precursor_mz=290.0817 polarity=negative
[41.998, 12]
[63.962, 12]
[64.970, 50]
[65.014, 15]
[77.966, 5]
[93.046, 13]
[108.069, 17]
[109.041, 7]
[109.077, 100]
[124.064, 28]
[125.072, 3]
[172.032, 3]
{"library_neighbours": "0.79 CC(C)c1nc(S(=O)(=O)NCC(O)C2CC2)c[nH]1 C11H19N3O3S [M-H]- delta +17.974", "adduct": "[M-H]-", "neutral_mass": "291.0889", "formula": "C10H17N3O5S", "precursor_ion": "C10H16N3O5S-", "fragments": "109.077 C6H9N2-; 108.069 C6H8N2-; 93.046 C5H5N2-; 77.966 NO2S-; 65.014 C3HN2-; 64.970 HO2S-; 63.962 O2S-; 41.998 CNO-", "rdbe": "4", "groups": "carboxylic acid; methoxy; sulfonamide; imidazole", "smiles": "C(C)(C)c1ncc(S(=O)(=O)NC(COC)C(=O)O)[nH]1", "instrument": "Orbitrap ID-X", "collision_energy": "NCE 60"}
